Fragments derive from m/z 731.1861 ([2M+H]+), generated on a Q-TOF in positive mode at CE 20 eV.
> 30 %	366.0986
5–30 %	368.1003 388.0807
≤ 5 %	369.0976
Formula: C15H18F3NO4S
Precursor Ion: C30H37F6N2O8S2+
